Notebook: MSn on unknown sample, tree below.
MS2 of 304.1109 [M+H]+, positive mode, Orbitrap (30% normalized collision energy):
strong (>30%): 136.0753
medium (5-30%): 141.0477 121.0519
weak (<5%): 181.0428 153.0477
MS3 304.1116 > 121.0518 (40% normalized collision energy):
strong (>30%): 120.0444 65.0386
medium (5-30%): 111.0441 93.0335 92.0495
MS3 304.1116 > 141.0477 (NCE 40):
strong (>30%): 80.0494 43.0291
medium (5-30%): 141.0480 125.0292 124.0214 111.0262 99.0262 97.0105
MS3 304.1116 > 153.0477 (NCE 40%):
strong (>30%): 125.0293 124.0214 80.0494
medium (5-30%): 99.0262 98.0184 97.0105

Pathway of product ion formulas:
C15H18N3O2S+ -(C8H11N2OS)-> C7H7NO+
C15H18N3O2S+ -(C9H9NO2)-> C6H9N2S+
C15H18N3O2S+ -(C8H9NO2)-> C7H9N2S+
What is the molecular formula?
C15H17N3O2S
What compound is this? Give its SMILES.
COc1ccccc1NCC(=O)NN=Cc1sccc1C
